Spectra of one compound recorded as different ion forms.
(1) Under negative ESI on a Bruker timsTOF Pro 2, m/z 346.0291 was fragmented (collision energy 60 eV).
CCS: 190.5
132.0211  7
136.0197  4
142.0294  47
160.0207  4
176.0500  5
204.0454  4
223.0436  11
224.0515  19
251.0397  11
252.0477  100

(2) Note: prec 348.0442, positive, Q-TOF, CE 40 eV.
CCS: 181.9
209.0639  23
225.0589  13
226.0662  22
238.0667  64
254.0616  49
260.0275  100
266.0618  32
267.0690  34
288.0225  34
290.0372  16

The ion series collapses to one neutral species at 347.0364 from 346.0291 as [M-H]-, 347.0369 from 348.0442 as [M+H]+.
Formula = C17H11ClFNO4
Fragments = from the [M+H]+ precursor, 288.0225 C15H8ClFNO2+, 267.0690 C16H10FNO2+, 260.0275 C14H8ClFNO+, 254.0616 C15H9FNO2+, 238.0667 C15H9FNO+
Smiles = O=C(O)COc1cccc(C=C(Cl)c2nc3cc(F)ccc3o2)c1
